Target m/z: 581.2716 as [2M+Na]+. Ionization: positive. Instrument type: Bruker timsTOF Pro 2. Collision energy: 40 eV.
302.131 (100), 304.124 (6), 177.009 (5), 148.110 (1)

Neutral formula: C14H21N3OS. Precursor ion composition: C28H42N6NaO2S2+. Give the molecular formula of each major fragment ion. 302.131 C14H21N3NaOS+, 177.009 C6H6N2NaOS+. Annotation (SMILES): CC(C1CC1)N(C(=O)NCCc1cscn1)C1CC1. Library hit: 3-cyclopropyl-3-(1-cyclopropylethyl)-1-[2-(1,3-thiazol-4-yl)ethyl]urea.
